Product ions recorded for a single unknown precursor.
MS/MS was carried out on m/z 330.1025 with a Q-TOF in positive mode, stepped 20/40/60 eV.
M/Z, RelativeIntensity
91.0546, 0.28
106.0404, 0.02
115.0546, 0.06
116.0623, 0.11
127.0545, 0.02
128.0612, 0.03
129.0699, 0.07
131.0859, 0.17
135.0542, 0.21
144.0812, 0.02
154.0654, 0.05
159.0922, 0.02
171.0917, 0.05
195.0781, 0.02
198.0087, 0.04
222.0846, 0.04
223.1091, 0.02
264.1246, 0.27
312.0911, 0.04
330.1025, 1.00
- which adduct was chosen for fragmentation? [M+H]+
- What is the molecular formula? C15H15N5O2S
- Substructures: aniline nitrogen, sulfonamide, benzene ring
- Resolved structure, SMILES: O=S(=O)(Nc1nc2cnccn2n1)c1ccc2c(c1)CCCC2
